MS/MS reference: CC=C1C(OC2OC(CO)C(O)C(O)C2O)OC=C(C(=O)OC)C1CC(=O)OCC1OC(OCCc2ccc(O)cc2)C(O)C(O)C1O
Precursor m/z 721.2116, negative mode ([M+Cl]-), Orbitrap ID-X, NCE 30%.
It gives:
453.1381 100
421.1481 59
299.1118 44 C14H19O7-
101.0238 44 C4H5O3-
223.0598 32 C11H11O5-
89.0238 31 C3H5O3-
119.0342 22 C4H7O4-
523.1788 16
59.0133 14 C2H3O2-
179.0551 14 C6H11O6-
113.0238 10 C5H5O3-
121.0289 7 C7H5O2-
